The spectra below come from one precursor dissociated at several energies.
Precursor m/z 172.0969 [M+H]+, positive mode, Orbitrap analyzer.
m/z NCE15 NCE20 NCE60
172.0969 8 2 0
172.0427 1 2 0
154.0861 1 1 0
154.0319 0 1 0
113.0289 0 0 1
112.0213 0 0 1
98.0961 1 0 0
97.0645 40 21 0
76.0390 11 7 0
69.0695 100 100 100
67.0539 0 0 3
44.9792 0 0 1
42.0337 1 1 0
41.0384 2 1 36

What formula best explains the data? C8H13NO3
What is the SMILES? O=C(O)CNC(=O)C1CCCC1
